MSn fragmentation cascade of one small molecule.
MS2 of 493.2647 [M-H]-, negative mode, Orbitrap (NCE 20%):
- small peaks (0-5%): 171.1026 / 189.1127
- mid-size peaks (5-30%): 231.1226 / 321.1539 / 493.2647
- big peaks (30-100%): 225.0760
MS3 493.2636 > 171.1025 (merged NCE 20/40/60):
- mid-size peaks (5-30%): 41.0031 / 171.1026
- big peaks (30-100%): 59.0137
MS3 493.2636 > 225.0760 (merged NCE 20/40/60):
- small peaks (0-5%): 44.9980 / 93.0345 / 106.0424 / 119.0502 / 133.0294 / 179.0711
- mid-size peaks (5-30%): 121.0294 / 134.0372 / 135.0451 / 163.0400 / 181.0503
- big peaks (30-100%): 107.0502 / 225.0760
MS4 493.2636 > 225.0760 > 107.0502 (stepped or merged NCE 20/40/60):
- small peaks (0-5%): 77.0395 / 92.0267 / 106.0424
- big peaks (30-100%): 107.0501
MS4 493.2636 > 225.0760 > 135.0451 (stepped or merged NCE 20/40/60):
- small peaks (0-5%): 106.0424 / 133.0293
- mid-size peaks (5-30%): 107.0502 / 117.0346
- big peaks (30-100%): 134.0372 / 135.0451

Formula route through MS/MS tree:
C23H41O11- -(C14H26O8)-> C9H15O3-
C23H41O11- -(C12H28O6)-> C11H13O5- -(C4H6O4)-> C7H7O-
C23H41O11- -(C12H28O6)-> C11H13O5- -(C3H6O3)-> C8H7O2-
What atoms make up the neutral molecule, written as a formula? C23H42O11. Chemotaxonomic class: Organooxygen compounds / Carbohydrates and carbohydrate conjugates. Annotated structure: CCC(C)C(CC(O)CC(=O)O)OC(=O)CC(O)CC(OC1OC(CO)C(O)C1O)C(C)CC.
